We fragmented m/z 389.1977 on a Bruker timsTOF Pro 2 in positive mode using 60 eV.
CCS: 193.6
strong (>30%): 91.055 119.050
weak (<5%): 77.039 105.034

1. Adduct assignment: [M+H]+
2. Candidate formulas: C14H26FN8O2P (+1.0 ppm), C23H24N4O2 (+1.3 ppm), C18H32F4S2 (+5.8 ppm), C15H25FN6O5 (+8.7 ppm), C15H31F3N4S2 (-9.8 ppm); 88 CHNOPSFCl formulas within 10 ppm
3. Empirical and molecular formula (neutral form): C23H24N4O2
4. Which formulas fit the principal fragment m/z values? 119.050 C8H7O+; 105.034 C7H5O+; 91.055 C7H7+; 77.039 C6H5+
5. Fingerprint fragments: 105.034 = benzoyl; 77.039 = phenyl
6. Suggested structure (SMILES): Cc1ccccc1C(=O)N1CCCC(c2n[nH]cc2NC(=O)c2ccccc2)C1
7. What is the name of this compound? N-{3-[1-(2-methylbenzoyl)piperidin-3-yl]-1H-pyrazol-4-yl}benzamide
